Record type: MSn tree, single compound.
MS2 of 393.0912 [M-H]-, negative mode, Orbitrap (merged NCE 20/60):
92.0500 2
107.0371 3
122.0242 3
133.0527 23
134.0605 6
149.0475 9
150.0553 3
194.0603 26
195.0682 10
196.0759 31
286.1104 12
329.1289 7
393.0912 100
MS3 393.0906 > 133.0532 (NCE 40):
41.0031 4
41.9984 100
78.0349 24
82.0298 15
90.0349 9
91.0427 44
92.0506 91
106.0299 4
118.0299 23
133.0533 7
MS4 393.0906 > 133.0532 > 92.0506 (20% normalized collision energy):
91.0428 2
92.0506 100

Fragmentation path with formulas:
C21H17N2O4S- -(C13H10NO3S)-> C8H7NO- -(C2HO)-> C6H6N-
Formula: C21H18N2O4S
Smiles: CC(=O)Nc1ccc(S(=O)(=O)Nc2ccc(C(=O)c3ccccc3)cc2)cc1
